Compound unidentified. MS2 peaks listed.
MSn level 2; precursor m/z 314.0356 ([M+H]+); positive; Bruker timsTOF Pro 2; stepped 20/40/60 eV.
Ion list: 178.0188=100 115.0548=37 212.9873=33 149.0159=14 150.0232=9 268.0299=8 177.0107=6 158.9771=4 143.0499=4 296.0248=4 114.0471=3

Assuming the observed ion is [M+H]+, M is 314.0356 - 1.0073 = 313.0283 Da.
Elemental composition C14H13Cl2NO3 (+3.4 ppm, RDBE 8), picked from 77 formulas within 10 ppm.
Product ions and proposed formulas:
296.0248 C14H12Cl2NO2+, loss of water (H2O)
268.0299 C13H12Cl2NO+, loss of formic acid (or H2O + CO) (CH2O2)
212.9873 C10H7Cl2O+, loss of C4H7NO2
177.0107 C10H6ClO+, loss of C4H8ClNO2
158.9771 C7H5Cl2+, loss of C7H9NO3
150.0232 C9H7Cl+, loss of C5H7ClNO3
149.0159 C9H6Cl+, loss of C5H8ClNO3
143.0499 C10H7O+, loss of C4H7Cl2NO2
115.0548 C9H7+, loss of C5H7Cl2NO3
Structure: O=C(NC1(C(=O)O)CC1)C1CC1c1ccc(Cl)cc1Cl (C14H13Cl2NO3).
